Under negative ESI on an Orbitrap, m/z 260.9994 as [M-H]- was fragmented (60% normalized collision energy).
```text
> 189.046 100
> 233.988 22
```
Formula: C13H8Cl2N2
Smiles: N#CC(=Cc1ccc[nH]1)c1ccc(Cl)c(Cl)c1
Name: ANI-7
